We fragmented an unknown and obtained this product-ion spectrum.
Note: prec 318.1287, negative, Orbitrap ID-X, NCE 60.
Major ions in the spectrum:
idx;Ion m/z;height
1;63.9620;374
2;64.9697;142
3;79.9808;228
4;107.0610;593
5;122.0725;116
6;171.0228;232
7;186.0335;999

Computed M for [M-H]-: 318.1287 + 1.0073 = 319.1360
Q: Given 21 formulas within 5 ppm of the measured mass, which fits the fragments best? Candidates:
C16H21N3O2S +1.7 ppm, 100%
C13H22FN3O3S -1.9 ppm, 100%
C11H22ClN7S +4.3 ppm, 72%
Tie-break: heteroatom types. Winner C16H21N3O2S (+1.7 ppm, RDBE 8); runner-up C13H22FN3O3S needs more element kinds.
Formulas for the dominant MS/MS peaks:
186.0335 C6H8N3O2S-, loss of C10H12
171.0228 C6H7N2O2S-, loss of C10H13N
107.0610 C6H7N2-, loss of C10H13NO2S
79.9808 H2NO2S-, loss of C16H18N2
64.9697 HO2S-, loss of C16H19N3
63.9620 O2S-, loss of C16H20N3
Fragment-to-structure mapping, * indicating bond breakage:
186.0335 *NS(=O)(=O)c1cnc(N)c(C)c1
171.0228 *S(=O)(=O)c1cnc(N)c(C)c1
107.0610 *c1cnc(N)c(C)c1
79.9808 *NS(*)(=O)=O
Result: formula C16H21N3O2S, SMILES Cc1cc(S(=O)(=O)NC(C)CCc2ccccc2)cnc1N
Why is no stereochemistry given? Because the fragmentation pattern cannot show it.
